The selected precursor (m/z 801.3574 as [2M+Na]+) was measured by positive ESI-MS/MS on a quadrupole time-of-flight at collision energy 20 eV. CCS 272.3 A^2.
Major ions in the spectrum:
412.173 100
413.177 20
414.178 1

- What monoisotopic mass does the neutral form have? 389.1838
- What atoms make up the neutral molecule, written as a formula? C21H27NO6
